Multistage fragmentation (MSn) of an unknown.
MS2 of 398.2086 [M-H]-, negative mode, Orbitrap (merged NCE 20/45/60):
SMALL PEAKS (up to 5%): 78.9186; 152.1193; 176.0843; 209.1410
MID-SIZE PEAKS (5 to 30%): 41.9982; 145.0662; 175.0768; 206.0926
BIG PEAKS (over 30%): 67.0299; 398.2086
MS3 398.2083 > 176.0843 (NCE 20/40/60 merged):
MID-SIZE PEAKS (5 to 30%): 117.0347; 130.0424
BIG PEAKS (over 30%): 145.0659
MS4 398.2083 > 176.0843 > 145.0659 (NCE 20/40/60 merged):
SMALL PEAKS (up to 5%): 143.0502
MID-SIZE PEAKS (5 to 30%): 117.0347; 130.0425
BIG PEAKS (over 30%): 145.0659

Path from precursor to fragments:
C22H28N3O4- -(C11H16N3O2)-> C11H12O2- -(CH3O)-> C10H9O-
1. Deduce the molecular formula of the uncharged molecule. C22H29N3O4
2. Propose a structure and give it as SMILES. COc1ccc(C2(C(=O)NC3CC(Cn4ccnc4)CC3O)CCOCC2)cc1
